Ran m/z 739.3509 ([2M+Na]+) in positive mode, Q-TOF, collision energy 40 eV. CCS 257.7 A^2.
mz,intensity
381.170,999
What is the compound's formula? C19H23FN4O2
Main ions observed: 381.170 C19H23FN4NaO2+
